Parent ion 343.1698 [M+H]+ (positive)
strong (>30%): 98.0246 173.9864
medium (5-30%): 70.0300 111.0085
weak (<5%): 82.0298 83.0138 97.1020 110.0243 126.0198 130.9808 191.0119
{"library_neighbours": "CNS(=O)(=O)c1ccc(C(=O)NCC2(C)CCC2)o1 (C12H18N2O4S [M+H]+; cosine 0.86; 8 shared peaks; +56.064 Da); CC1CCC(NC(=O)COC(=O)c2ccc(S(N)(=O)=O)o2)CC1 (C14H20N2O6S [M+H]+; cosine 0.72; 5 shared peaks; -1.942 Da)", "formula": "C16H26N2O4S", "fragments": "173.9864 C5H4NO4S+, 82.0298 C4H4NO+, 70.0300 C3H4NO+", "smiles": "N(C(C)(C)C)S(=O)(=O)c1ccc(C(=O)NC2CCCCC2C)o1", "instrument": "Bruker timsTOF Pro 2", "collision_energy": "60 eV"}
